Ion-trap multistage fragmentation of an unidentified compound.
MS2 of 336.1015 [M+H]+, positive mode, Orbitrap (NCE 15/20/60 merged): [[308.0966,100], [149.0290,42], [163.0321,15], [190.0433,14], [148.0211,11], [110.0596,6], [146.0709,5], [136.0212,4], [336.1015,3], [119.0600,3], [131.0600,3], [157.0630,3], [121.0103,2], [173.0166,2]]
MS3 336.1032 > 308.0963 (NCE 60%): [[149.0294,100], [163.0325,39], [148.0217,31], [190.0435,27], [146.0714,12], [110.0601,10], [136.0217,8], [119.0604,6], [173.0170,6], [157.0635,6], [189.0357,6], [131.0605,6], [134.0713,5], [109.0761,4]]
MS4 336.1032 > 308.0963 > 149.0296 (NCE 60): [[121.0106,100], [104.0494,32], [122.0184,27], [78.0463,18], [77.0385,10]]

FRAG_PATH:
C16H14N7S+ -(N2)-> C16H14N5S+
{"formula": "C16H13N7S", "smiles": "Cc1cccnc1Nc1nc(-c2cccc(-n3cnnn3)c2)cs1"}
